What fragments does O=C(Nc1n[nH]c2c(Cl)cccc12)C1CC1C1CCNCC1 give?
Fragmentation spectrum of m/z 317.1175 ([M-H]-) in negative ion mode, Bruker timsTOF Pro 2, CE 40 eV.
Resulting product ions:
dominant (over 30%): 166.018 [C7H5ClN3-]. intermediate (5 to 30%): 130.040 [C7H4N3-] 191.997 [C8H3ClN3O-] 317.118 [C16H18ClN4O-].
Ion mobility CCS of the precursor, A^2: 183.1
